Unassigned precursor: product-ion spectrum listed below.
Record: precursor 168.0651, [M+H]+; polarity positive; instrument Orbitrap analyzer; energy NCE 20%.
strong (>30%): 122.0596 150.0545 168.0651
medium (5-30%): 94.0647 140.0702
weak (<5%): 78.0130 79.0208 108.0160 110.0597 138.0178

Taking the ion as [M+H]+, the neutral mass is 168.0651 - 1.0073 = 167.0578 Da.
For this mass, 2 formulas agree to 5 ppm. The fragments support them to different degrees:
C6H11F2NS -1.2 ppm, 1%
C8H9NO3 -2.5 ppm, 97%
Peak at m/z 122.0596: consistent with C7H8NO+ from C8H9NO3, impossible for C6H11F2NS.
C8H9NO3 was retained as the molecular formula: -2.5 ppm, RDBE 5, best fragment agreement.
Candidate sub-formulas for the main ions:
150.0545 C8H8NO2+, loss of water (H2O)
140.0702 C7H10NO2+, loss of carbon monoxide (CO)
122.0596 C7H8NO+, loss of formic acid (or H2O + CO) (CH2O2)
110.0597 C6H8NO+, loss of C2H2O2
94.0647 C6H8N+, loss of C2H2O3
So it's n1(CC(=O)O)ccc(C)cc1=O, which fits C8H9NO3.
